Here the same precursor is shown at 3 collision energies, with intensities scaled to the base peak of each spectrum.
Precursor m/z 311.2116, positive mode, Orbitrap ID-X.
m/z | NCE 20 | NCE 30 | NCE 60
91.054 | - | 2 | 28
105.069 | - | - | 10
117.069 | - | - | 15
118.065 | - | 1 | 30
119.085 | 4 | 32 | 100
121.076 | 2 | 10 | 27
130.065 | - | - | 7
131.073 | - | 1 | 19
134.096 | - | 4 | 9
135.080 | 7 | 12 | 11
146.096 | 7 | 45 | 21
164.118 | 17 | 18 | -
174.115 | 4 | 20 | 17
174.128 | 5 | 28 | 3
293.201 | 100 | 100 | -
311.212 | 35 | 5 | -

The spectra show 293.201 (C20H25N2+) as the strongest signal at low energy, with 119.085 (C9H11+) taking its place at high energy.
1. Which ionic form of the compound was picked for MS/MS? [M+H]+
2. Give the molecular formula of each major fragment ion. 293.201 C20H25N2+; 174.128 C12H16N+; 174.115 C11H14N2+; 146.096 C10H12N+; 135.080 C9H11O+; 131.073 C9H9N+; 119.085 C9H11+; 118.065 C8H8N+
3. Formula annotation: C20H26N2O
4. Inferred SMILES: C1CN(CC(O)c2ccc(C)cc2)CCN1c1ccccc1C
5. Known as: 1-(4-METHYLPHENYL)-2-[4-(2-METHYLPHENYL)PIPERAZIN-1-YL]ETHAN-1-OL
